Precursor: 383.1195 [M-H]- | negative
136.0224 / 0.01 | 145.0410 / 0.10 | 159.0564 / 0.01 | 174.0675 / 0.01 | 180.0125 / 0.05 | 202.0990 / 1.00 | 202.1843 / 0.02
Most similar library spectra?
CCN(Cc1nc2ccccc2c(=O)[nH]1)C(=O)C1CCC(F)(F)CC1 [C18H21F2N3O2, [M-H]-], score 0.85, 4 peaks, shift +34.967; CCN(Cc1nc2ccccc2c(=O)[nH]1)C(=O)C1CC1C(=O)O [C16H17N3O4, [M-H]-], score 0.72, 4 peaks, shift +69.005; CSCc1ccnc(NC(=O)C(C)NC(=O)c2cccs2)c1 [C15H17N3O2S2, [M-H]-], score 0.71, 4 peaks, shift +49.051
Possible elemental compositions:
C13H19F3N4O6 (+2.9 ppm), C19H20N4O3S (+3.0 ppm), C17H25ClF3O2P (+9.1 ppm); 132 CHNOPSFCl formulas within 10 ppm
Top-ranked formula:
C19H20N4O3S
Structure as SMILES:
CCN(Cc1nc2ccccc2c(=O)[nH]1)C(=O)CNC(=O)c1ccc(C)s1
Which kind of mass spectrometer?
Bruker timsTOF Pro 2
Which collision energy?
40 eV
CCS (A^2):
192.3
